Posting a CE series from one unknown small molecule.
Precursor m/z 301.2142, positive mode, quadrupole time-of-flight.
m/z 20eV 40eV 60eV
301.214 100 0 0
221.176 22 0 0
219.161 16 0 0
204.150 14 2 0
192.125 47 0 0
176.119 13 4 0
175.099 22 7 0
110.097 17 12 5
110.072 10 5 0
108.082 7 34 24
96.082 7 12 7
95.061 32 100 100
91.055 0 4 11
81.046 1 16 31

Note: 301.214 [C16H25N6+] is the top peak at low CE, replaced by 95.061 [C5H7N2+] once the energy is high.
Adduct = [M+H]+
Fragments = 221.176 C12H21N4+; 219.161 C12H19N4+; 204.150 C12H18N3+; 192.125 C9H14N5+; 176.119 C10H14N3+; 175.099 C9H11N4+; 110.097 C7H12N+; 110.072 C5H8N3+
Formula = C16H24N6
Smiles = Cn1ccnc1CN(Cc1cc[nH]n1)C1CC12CCNCC2
